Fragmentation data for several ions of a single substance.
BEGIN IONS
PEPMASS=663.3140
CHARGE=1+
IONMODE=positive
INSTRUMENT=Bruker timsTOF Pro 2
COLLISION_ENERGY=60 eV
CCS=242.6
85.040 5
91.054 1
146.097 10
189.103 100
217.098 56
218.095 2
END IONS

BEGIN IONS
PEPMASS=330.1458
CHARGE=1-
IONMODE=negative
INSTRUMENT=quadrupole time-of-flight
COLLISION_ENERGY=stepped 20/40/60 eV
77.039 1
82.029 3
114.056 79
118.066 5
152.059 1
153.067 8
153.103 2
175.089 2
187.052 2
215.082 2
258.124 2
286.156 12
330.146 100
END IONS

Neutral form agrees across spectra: 331.1534 from 663.3140 as [2M+H]+; 331.1531 from 330.1458 as [M-H]-.
Q: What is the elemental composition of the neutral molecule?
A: C17H21N3O4
Q: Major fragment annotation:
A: from the [M-H]- precursor, 286.156 C16H20N3O2-, 153.067 C7H9N2O2-, 118.066 C8H8N-, 114.056 C5H8NO2-, 82.029 C4H4NO-
Q: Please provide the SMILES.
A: O=C(O)C1CCCN1C(=O)CN1CCC(c2ccccc2)NC1=O
